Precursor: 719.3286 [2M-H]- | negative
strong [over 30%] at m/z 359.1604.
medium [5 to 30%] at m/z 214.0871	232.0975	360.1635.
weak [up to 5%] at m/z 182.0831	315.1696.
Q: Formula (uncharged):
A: C19H24N2O5
Q: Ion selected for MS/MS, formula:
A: C38H47N4O10-
Q: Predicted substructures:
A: carboxylic acid; amide; lactam; benzene ring; morpholine
Q: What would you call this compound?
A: 2-{4-[1-(2-ethylphenyl)-5-oxopyrrolidine-3-carbonyl]morpholin-2-yl}acetic acid
Q: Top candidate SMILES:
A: C1C(=O)N(c2ccccc2CC)CC1C(=O)N1CCOC(CC(=O)O)C1
Q: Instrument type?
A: Bruker timsTOF Pro 2
Q: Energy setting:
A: 40 eV
Q: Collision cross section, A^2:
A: 258.3
